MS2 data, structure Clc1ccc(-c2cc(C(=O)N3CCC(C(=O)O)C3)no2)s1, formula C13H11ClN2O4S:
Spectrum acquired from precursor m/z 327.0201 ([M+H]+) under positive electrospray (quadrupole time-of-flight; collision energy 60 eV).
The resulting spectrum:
68.0495;14 C4H6N+
70.0655;17 C4H8N+
72.9846;15
76.0194;16 C5H2N+
96.0451;13 C5H6NO+
111.9941;34
119.9904;23 C6H2NS+
128.9565;50
132.9992;18 C7H3NS+
144.9508;81
153.9647;14
155.9672;100 C6H3ClNS+
166.9598;24 C7H2ClNS+
Collision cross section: 173.3
